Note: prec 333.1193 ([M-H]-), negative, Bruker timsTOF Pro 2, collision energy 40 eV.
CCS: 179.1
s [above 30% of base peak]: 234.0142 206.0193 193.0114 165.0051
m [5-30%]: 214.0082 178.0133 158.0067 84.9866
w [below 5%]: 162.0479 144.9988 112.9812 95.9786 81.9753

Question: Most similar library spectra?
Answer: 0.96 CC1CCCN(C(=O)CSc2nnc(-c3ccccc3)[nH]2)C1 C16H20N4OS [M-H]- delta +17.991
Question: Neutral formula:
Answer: C16H19FN4OS
Question: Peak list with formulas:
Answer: 234.0142 C10H5FN3OS-, 214.0082 C10H4N3OS-, 206.0193 C9H5FN3S-
Question: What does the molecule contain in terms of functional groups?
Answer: amide; thioether; benzene ring; aryl fluoride
Question: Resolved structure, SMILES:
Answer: O=C(CSc1nnc(-c2ccccc2F)[nH]1)N1CCCCCC1
Question: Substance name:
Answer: 1-(azepan-1-yl)-2-{[5-(2-fluorophenyl)-4H-1,2,4-triazol-3-yl]sulfanyl}ethan-1-one
